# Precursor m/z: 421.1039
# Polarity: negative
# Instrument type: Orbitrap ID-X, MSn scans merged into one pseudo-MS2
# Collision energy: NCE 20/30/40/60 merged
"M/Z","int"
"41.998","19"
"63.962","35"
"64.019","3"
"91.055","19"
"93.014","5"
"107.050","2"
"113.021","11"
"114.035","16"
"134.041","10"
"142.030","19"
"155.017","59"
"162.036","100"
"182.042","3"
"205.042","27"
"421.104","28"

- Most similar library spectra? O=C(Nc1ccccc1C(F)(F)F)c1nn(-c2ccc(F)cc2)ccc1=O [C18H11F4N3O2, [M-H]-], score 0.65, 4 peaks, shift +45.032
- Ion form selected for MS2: [M-H]-
- Molecular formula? C20H20F2N2O4S
- Precursor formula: C20H19F2N2O4S-
- What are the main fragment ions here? 205.042 C10H6FN2O2-; 162.036 C9H5FNO-; 155.017 C7H7O2S-; 142.030 C9H4NO-; 114.035 C8H4N-; 91.055 C7H7-; 63.962 O2S-; 41.998 CNO-
- What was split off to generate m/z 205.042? C10H13FO2S
- Groups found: imide, sulfone, urea, benzene ring, aryl fluoride
- Any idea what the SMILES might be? Cc1ccc(S(=O)(=O)CCCN2C(=O)NC(C)(c3ccc(F)cc3F)C2=O)cc1
